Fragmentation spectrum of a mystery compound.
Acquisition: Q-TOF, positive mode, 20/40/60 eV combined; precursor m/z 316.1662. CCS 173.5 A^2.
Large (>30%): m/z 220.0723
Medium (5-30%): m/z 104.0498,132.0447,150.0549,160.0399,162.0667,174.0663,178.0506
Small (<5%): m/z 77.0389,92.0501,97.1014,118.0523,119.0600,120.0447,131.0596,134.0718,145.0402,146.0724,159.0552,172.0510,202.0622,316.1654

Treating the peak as [M+H]+ leaves a neutral of 316.1662 - 1.0073 = 315.1589 Da.
A 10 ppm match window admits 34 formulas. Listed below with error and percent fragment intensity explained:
C10H21N9OS -0.2 ppm, 88%
C17H21N3O3 +2.0 ppm, 97%
C11H22N7O2P +5.3 ppm, 78%
In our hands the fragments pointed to C17H21N3O3: +2.0 ppm, RDBE 9.
Which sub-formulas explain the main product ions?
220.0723 C10H10N3O3+, loss of C7H12
174.0663 C9H8N3O+, loss of C8H14O2
162.0667 C8H8N3O+, loss of C9H14O2
132.0447 C8H6NO+, loss of C9H16N2O2
104.0498 C7H6N+, loss of C10H16N2O3
The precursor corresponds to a C17H21N3O3 species with structure CC1CCCC(OCC(=O)Nc2cccc(-c3nnco3)c2)C1.
Heads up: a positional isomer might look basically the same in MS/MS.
